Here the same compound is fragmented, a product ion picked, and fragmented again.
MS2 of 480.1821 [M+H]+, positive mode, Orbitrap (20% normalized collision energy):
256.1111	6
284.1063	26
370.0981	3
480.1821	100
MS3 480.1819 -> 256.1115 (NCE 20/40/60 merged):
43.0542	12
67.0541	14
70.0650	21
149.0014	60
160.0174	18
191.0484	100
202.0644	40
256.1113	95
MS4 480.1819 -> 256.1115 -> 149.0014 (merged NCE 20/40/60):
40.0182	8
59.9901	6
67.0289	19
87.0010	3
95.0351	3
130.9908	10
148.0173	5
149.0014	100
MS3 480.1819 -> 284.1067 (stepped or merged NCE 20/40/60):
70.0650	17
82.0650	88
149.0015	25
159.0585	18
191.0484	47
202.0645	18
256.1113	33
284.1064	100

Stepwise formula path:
C22H31ClN5O3S+ -(C11H13ClN2O)-> C11H18N3O2S+
What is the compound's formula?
C22H30ClN5O3S
Can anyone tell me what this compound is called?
1-(3-CHLOROPHENYL)-4-(1-{[1-(PROPAN-2-YL)-1H-IMIDAZOL-4-YL]SULFONYL}PIPERIDINE-4-CARBONYL)PIPERAZINE
Resolved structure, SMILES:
C1CN(S(=O)(=O)c2cn(C(C)C)cn2)CCC1C(=O)N1CCN(c2cccc(Cl)c2)CC1
